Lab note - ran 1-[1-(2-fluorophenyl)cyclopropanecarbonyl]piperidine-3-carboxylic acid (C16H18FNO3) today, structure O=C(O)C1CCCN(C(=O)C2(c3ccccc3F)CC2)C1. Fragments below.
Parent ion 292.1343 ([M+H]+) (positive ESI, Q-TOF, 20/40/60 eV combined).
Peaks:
peak_mz: [84.0809,109.0454,112.0761,115.0547,133.0454,135.0611,163.0561,246.1294,274.1246,292.1357]
relInt: [3,21,4,40,23,100,25,3,7,23]
